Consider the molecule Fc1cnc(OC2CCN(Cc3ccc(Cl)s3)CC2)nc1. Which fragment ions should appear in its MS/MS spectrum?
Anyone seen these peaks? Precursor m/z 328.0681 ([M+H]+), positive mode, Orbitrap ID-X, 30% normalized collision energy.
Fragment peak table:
130.9713; 1.00
84.0804; 0.16 (C5H10N+)
214.0452; 0.05 (C10H13ClNS+)
82.0647; 0.02 (C5H8N+)
